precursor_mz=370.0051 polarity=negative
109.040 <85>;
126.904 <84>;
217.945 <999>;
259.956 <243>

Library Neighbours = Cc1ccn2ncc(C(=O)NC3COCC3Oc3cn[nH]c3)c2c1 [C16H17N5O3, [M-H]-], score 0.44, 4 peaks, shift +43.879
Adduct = [M-H]-
Neutral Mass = 371.0131
Formula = C13H14IN3O2
Smiles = CC1=NNC(=O)C(CC(=O)Nc2ccc(I)cc2)C1
Instrument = Orbitrap ID-X
Collision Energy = NCE 20
